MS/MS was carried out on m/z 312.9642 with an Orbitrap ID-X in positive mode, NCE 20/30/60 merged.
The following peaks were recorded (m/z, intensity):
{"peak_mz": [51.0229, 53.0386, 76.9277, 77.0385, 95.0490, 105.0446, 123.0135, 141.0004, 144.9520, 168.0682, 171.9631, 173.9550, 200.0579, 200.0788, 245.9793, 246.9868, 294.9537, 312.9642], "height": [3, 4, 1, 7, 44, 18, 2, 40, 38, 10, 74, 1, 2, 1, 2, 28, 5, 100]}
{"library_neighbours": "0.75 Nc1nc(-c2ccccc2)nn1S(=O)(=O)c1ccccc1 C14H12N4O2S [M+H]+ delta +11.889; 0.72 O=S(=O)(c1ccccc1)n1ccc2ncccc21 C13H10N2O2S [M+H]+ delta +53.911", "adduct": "[M+H]+", "formula": "C11H9BrN2O2S", "fragments": "294.9537 C11H8BrN2OS+; 171.9631 C5H5BrN2+; 141.0004 C6H5O2S+; 77.0385 C6H5+", "smiles": "O=S(=O)(Nc1ccc(Br)cn1)c1ccccc1"}
